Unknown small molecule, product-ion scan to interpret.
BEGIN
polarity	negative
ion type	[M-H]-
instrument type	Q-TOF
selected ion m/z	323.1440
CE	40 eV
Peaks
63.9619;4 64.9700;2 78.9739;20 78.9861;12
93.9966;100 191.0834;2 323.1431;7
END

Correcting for [M-H]-, the parent compound comes out at 323.1440 + 1.0073 = 324.1513 Da.
Mass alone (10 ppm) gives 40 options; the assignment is C16H24N2O3S, error +1.6 ppm, RDBE 6.
Product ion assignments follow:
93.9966 CH4NO2S-, loss of C15H19NO
78.9861 CH3O2S-, loss of C15H20N2O
78.9739 HNO2S-, loss of C16H22NO
63.9619 O2S-, loss of C16H23N2O
Fragmentation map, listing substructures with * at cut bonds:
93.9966 *NS(C)(=O)=O
78.9861 *S(C)(=O)=O
78.9739 *NS(*)(=O)=O
Taken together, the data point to S(C)(=O)(=O)NCC1CCCCN1C(=O)c1ccc(C)cc1C (C16H24N2O3S).
Stereochemistry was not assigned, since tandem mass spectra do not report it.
